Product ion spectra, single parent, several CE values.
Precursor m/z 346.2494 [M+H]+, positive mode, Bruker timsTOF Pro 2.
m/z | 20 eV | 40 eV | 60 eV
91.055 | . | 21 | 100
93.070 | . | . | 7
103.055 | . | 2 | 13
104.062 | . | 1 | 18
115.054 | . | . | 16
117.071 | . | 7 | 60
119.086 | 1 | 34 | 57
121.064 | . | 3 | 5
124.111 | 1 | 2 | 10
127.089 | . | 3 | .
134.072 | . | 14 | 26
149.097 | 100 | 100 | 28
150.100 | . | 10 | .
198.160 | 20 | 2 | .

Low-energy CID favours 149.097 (C10H13O+), whereas high-energy CID favours 91.055 (C7H7+).
Q: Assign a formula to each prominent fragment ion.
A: 198.160 C10H20N3O+; 149.097 C10H13O+; 134.072 C7H8N3+; 119.086 C9H11+; 117.071 C9H9+; 115.054 C9H7+; 104.062 C8H8+; 103.055 C8H7+
Q: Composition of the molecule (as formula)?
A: C20H31N3O2
Q: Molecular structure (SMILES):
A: COc1ccc(C)cc1C(C)NCC(=O)NC1CCN(C2CC2)CC1
